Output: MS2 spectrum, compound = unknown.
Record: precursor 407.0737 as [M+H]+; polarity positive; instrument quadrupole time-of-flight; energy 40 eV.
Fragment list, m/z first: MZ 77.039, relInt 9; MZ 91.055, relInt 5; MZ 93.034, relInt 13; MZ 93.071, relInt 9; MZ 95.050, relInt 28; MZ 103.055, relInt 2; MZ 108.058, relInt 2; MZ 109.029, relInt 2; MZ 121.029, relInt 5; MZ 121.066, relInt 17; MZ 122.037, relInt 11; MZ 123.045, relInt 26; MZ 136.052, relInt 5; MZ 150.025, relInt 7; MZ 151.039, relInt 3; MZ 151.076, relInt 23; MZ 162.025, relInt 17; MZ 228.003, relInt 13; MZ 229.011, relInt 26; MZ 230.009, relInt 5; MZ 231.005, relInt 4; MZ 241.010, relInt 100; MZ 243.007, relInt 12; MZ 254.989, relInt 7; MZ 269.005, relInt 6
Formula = C18H18N2O5S2
Smiles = CCOc1ccccc1OCC(=O)Nc1nc2ccc(S(C)(=O)=O)cc2s1
